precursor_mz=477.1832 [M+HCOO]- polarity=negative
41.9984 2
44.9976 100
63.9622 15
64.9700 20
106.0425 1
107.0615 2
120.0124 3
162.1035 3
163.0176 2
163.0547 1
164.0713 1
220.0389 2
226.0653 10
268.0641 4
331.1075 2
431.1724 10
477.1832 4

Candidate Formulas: C13H24F4N8O4 (-1.5 ppm), C24H30FO4P (-3.6 ppm), C21H28N4O4S (+4.3 ppm); 85 CHNOPSFCl formulas within 5 ppm
Formula: C21H28N4O4S
Smiles: COc1ccc(CC(=O)NCCCS(=O)(=O)N2CCN(c3ccccn3)CC2)cc1
Instrument: Orbitrap ID-X, MSn scans merged into one pseudo-MS2
Collision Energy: stepped or merged NCE 15/20/40/60
